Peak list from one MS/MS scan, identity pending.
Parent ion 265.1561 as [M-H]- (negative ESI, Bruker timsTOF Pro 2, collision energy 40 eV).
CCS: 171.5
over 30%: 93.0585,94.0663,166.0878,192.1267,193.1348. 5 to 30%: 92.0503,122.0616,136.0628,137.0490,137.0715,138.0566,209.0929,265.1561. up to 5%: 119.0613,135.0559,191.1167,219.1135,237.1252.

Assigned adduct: [M-H]-. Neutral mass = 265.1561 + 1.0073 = 266.1634 Da.
12 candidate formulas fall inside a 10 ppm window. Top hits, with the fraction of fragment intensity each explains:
C14H22N2O3 +1.3 ppm, 100%
C7H22N8OS -1.3 ppm, 83%
C8H23N6O2P +5.1 ppm, 86%
Fragment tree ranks C14H22N2O3 first (+1.3 ppm, RDBE 5).
Fragments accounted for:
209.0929 C10H13N2O3-, loss of butene (C4H8)
193.1348 C11H17N2O-, loss of C3H4O2
192.1267 C11H16N2O-, loss of C3H5O2
166.0878 C9H12NO2-, loss of C5H9NO
137.0715 C7H9N2O-, loss of C7H12O2
137.0490 C7H7NO2-, loss of C7H14NO
94.0663 C6H8N-, loss of C8H13NO3
93.0585 C6H7N-, loss of C8H14NO3
92.0503 C6H6N-, loss of C8H15NO3
Output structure CCOC(=O)c1c(C)[nH]c(C(=O)NC(C)(C)C)c1C, formula C14H22N2O3.
